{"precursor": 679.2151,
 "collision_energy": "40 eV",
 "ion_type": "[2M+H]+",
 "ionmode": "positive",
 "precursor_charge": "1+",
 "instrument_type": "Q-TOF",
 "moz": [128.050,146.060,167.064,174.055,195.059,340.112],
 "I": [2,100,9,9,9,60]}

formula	C18H17N3O2S
rdbe	12
groups	amide; lactam; nitrile; benzene ring; thiophene
smiles	CCc1c(C)sc(NC(=O)C2CC(=O)Nc3ccccc32)c1C#N
